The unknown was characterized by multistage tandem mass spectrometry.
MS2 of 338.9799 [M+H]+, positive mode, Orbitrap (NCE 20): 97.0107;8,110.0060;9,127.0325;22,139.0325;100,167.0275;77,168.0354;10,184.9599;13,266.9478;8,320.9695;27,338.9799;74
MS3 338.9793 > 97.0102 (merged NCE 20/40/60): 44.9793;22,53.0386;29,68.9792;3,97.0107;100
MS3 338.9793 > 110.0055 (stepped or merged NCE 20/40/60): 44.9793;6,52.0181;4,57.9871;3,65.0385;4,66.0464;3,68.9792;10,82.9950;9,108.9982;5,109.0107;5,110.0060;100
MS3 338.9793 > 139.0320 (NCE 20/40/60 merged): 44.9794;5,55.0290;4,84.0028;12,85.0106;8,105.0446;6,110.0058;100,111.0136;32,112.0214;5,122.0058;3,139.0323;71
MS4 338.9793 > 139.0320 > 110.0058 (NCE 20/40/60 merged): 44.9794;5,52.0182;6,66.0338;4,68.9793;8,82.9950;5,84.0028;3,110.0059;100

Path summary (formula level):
C13H12BrN2O2S+ -(C8H8BrNO2)-> C5H4NS+
C13H12BrN2O2S+ -(C7H5BrO2)-> C6H7N2S+ -(CH3N)-> C5H4NS+
Which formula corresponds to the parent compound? C13H11BrN2O2S. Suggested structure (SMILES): O=C(COc1cccc(Br)c1)NN=Cc1cccs1.
